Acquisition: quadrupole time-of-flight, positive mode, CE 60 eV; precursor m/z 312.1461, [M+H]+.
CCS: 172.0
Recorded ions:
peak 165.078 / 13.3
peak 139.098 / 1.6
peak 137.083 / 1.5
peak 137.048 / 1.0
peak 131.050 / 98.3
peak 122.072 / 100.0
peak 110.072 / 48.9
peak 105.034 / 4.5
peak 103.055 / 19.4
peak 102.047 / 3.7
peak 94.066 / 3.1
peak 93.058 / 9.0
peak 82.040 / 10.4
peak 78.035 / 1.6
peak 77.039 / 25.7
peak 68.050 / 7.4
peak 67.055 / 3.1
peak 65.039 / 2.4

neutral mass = 311.1382
precursor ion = C16H18N5O2+
formula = C16H17N5O2
smiles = O=C(NCc1cc2ccccc2o1)NCc1nnc2n1CCC2
name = 3-[(1-benzofuran-2-yl)methyl]-1-({5H,6H,7H-pyrrolo[2,1-c][1,2,4]triazol-3-yl}methyl)urea
